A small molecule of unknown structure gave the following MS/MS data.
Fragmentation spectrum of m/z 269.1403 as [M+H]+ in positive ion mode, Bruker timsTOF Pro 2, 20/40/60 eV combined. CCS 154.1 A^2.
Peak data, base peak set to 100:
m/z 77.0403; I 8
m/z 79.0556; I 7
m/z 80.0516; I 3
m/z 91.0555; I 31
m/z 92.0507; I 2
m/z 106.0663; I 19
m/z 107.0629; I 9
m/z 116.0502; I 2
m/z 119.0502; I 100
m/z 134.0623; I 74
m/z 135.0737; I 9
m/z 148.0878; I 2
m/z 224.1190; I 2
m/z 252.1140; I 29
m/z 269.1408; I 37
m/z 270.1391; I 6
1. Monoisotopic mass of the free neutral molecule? 268.1324
2. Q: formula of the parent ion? C15H17N4O+
3. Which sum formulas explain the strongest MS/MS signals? 252.1140 C15H14N3O+, 134.0623 C8H8NO+, 119.0502 C8H7O+, 106.0663 C7H8N+, 91.0555 C7H7+
4. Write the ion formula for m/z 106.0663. C7H8N+
5. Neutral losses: H3N (ammonia) to 252.1140
6. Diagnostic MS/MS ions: 91.0555 = benzyl/tropylium; 77.0403 = phenyl
7. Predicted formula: C15H16N4O
8. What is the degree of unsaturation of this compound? 10
9. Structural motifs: amide, tertiary amine, benzene ring, pyrimidine
10. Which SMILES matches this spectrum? NC(=O)c1cccc(CN2CCc3cncnc3C2)c1
11. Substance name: 3-({5H,6H,7H,8H-pyrido[3,4-d]pyrimidin-7-yl}methyl)benzamide
